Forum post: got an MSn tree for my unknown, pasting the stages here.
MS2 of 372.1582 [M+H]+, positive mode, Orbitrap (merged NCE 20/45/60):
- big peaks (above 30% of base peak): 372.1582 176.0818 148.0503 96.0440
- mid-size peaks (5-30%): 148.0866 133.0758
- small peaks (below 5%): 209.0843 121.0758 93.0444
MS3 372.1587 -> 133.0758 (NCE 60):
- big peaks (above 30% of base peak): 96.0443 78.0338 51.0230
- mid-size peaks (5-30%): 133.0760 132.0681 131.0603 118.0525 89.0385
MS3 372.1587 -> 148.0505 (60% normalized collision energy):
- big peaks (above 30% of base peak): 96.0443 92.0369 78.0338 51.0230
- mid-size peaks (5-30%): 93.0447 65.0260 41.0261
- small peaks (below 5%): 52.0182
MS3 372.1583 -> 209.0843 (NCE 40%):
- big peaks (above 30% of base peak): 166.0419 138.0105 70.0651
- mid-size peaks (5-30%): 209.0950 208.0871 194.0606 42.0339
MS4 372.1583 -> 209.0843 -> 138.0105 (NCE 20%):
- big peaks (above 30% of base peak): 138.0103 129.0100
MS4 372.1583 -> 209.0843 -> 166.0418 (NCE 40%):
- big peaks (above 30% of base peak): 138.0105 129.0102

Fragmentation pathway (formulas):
C19H23ClN5O+ -(C11H14ClN3O)-> C8H9N2+
C19H23ClN5O+ -(C12H17ClN2)-> C7H6N3O+
C19H23ClN5O+ -(C8H9N3O)-> C11H14ClN2+ -(C4H9N)-> C7H5ClN+
C19H23ClN5O+ -(C8H9N3O)-> C11H14ClN2+ -(C2H5N)-> C9H9ClN+
- What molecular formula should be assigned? C19H22ClN5O
- Compound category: Organoheterocyclic compounds > Diazinanes > Piperazines
- Compound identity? trazodone
- Inferred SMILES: O=c1n(CCCN2CCN(c3cccc(Cl)c3)CC2)nc2ccccn12
